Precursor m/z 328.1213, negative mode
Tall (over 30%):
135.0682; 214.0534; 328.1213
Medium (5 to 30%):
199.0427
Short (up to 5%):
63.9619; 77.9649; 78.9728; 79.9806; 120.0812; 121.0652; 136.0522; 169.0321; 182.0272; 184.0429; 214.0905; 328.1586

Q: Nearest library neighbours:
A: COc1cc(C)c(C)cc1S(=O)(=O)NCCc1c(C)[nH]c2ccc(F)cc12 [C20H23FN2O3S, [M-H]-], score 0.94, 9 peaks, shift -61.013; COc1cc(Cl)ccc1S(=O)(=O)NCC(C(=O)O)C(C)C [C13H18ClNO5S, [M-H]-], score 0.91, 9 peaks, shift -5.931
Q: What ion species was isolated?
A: [M-H]-
Q: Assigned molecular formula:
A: C15H23NO5S
Q: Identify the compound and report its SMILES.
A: COc1cc(C)c(C)cc1S(=O)(=O)NCC1(O)CCOCC1
Q: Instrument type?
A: Orbitrap ID-X
Q: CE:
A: stepped or merged NCE 20/45/60
